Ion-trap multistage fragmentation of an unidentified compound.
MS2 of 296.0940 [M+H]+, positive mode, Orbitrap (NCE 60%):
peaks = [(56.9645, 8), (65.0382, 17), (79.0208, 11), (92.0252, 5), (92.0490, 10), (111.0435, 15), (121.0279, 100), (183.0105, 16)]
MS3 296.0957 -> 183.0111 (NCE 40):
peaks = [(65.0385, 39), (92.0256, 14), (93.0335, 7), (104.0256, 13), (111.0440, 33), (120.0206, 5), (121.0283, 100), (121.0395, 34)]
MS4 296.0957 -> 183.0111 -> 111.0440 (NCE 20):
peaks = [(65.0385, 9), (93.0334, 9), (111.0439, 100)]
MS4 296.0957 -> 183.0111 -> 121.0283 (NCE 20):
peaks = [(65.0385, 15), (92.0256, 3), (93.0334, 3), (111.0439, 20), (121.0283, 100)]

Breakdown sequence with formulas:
C14H18NO4S+ -(C6H11NO)-> C8H7O3S+ -(C2OS)-> C6H7O2+
C14H18NO4S+ -(C6H11NO)-> C8H7O3S+ -(CH2OS)-> C7H5O2+
- From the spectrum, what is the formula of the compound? C14H17NO4S
- SMILES: N1(C(=O)c2ccc(S(C)(=O)=O)cc2)CCOCC12CC2
- Best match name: 4-(4-methanesulfonylbenzoyl)-7-oxa-4-azaspiro[2.5]octane
